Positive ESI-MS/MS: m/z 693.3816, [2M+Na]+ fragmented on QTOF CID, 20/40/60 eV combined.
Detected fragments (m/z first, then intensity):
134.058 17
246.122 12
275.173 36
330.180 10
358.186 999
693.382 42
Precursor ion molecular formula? C32H50N10NaO6+. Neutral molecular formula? C16H25N5O3. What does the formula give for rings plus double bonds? 7. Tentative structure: c1(C(=O)NC2C(=O)NCC2(CC)CC)cn(C2CCOCC2)nn1.
